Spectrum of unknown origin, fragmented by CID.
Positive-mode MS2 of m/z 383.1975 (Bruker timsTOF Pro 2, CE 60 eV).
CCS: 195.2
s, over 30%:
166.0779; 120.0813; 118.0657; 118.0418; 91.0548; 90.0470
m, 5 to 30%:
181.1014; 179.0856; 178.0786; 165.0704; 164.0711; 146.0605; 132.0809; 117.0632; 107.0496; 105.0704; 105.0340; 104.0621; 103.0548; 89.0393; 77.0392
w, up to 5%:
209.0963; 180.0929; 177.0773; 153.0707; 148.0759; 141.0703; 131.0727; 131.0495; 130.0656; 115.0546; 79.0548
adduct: [M+H]+
fragments: 120.0813 C8H10N+, 118.0657 C8H8N+, 118.0418 C8H6O+, 91.0548 C7H7+, 90.0470 C7H6+
formula: C22H26N2O4
groups: carboxylic acid; amide; tertiary amine; benzene ring; morpholine
smiles: O=C(O)CN(CCc1ccccc1)C(=O)c1ccc(CN2CCOCC2)cc1
